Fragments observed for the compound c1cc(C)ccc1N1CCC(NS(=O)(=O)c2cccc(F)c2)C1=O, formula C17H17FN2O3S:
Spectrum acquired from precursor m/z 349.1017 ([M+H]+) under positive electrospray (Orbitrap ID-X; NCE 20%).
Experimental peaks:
# > 30 %
349.1015	188.0944
# 5–30 %
278.0649	190.1102	174.0915	120.0807
# ≤ 5 %
162.1152	146.0964	142.9961	119.0731
